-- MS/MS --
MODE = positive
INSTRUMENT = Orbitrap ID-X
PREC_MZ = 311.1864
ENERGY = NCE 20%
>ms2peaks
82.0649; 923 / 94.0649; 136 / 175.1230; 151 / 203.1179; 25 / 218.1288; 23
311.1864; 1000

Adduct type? [M+H]+. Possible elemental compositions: C8H20F2N10O (+0.5 ppm), C18H22N4O (-0.8 ppm), C10H24ClFN8 (-1.7 ppm); 12 CHNOPSFCl formulas within 5 ppm. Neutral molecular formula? C18H22N4O. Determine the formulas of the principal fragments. 175.1230 C11H15N2+, 94.0649 C6H8N+, 82.0649 C5H8N+. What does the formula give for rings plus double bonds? 10. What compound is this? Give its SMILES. O=c1ccc(C2CC2)nn1C1CCN(Cc2cccnc2)CC1.
